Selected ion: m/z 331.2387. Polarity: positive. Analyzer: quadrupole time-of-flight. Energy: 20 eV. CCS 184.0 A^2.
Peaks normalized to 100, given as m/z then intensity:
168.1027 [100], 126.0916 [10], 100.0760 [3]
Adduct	[M+H]+
Formula	C20H30N2O2
Smiles	CC(CC(=O)N(CC(C)(C)C)c1ccccc1)N1CCCCC1=O
Name	N-(2,2-dimethylpropyl)-3-(2-oxopiperidin-1-yl)-N-phenylbutanamide
